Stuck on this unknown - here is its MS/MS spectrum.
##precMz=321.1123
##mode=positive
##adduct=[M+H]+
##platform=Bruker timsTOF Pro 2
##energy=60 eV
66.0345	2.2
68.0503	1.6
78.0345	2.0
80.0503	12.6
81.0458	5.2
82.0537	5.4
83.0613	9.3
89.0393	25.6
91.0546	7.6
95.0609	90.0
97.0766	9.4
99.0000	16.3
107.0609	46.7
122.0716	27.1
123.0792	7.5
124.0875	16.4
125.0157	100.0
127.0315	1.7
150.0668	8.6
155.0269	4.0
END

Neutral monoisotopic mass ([M+H]+): 321.1123 - 1.0073 = 320.1050 Da
formula_candidates=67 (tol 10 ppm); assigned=C15H17ClN4O2; error=+3.2 ppm; rdbe=9
Here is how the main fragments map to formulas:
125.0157 C7H6Cl+, loss of C8H12N4O2; chlorobenzyl
124.0875 C6H10N3+, loss of C9H8ClNO2
122.0716 C6H8N3+, loss of C9H10ClNO2
107.0609 C6H7N2+, loss of C9H11ClN2O2
99.0000 C5H4Cl+, loss of C10H14N4O2
95.0609 C5H7N2+, loss of C10H11ClN2O2
89.0393 C7H5+, loss of C8H13ClN4O2
Cleavage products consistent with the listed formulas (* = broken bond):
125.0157 *Cc1c(*)cccc1Cl
124.0875 *NCc1ccnc(C)n1
122.0716 *NCc1ccnc(C)n1
107.0609 *Cc1ccnc(C)n1
Compound: 3-[(2-chloro-6-methoxyphenyl)methyl]-1-[(2-methylpyrimidin-4-yl)methyl]urea. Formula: C15H17ClN4O2. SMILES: COc1cccc(Cl)c1CNC(=O)NCc1ccnc(C)n1.
